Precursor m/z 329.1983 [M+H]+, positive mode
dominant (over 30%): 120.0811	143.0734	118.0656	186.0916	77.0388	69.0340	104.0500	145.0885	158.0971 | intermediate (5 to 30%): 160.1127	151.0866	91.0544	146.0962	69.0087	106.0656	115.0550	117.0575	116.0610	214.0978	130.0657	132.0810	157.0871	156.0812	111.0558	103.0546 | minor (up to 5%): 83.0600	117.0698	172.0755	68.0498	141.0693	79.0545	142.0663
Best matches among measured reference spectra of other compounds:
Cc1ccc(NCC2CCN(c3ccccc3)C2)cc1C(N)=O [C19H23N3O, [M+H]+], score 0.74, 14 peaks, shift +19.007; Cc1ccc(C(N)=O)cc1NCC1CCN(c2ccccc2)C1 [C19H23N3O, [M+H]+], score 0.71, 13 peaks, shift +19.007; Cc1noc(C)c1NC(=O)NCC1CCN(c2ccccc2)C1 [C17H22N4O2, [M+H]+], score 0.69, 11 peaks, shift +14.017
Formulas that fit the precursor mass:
C15H25FN4O3 (-0.1 ppm), C13H27F3N4S (+0.5 ppm), C18H24N4O2 (+3.3 ppm), C13H30FN2O4P (-5.2 ppm); 27 CHNOPSFCl formulas within 10 ppm
Q: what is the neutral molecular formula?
C18H24N4O2
Proposed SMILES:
CC(=O)NC(C)(C)c1noc(C2CCN(c3ccccc3)C2C)n1
Instrument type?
Bruker timsTOF Pro 2
Collision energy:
60 eV
Collision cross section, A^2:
173.8
